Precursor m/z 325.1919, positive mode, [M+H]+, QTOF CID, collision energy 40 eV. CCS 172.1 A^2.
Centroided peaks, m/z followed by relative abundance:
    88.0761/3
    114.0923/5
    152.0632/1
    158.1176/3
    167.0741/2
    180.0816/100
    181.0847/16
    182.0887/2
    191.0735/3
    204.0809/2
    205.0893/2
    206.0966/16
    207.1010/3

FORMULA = C20H24N2O2
GROUPS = alcohol, tertiary amine, benzene ring, indole
SMILES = CN(CC(O)Cn1c2ccccc2c2ccccc21)C1CC(O)C1
